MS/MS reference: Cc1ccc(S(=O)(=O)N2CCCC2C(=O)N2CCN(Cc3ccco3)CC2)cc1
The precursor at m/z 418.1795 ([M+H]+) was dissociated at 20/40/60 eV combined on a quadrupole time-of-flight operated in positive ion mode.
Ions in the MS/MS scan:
- DOMINANT (over 30%): 418.1804 91.0544 81.0336
- INTERMEDIATE (5 to 30%): 336.1382 224.0747 155.0169
- MINOR (up to 5%): 226.0722
Collision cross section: 193.5
